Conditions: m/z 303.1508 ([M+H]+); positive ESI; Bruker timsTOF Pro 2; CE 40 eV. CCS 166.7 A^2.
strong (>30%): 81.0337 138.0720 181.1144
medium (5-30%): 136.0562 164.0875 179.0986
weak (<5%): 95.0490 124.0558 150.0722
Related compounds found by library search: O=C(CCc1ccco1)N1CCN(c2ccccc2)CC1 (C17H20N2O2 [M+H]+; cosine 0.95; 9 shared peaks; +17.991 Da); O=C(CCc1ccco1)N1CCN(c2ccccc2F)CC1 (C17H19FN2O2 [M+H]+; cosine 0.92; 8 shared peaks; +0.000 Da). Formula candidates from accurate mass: C17H19FN2O2 (+1.5 ppm), C14H23ClF4 (+3.6 ppm), C12H19F5N2O (+5.9 ppm), C11H24ClFN2O4 (+8.8 ppm); 31 CHNOPSFCl formulas within 10 ppm. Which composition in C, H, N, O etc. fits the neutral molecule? C17H19FN2O2. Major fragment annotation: 181.1144 C10H14FN2+, 138.0720 C8H9FN+, 81.0337 C5H5O+. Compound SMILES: O=C(CCc1ccco1)N1CCN(c2ccc(F)cc2)CC1. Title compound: 1-[4-(4-fluorophenyl)piperazin-1-yl]-3-(furan-2-yl)propan-1-one.
